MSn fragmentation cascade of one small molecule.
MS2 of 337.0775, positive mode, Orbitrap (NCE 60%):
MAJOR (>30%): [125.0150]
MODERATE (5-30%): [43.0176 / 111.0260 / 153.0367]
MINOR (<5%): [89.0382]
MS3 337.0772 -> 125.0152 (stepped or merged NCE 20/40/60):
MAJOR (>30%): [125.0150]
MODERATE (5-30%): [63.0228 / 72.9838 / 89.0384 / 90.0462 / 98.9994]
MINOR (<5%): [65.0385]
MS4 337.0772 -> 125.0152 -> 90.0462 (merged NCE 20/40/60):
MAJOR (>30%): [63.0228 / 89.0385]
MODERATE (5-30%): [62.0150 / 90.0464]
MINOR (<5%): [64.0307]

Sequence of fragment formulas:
C16H18ClN2O2S+ -(C9H12N2O2S)-> C7H6Cl+ -(Cl)-> C7H6+
{"adduct": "[M+H]+", "formula": "C16H17ClN2O2S", "smiles": "CC(=O)c1ccc(CCNC(=O)NCc2ccc(Cl)cc2)s1"}
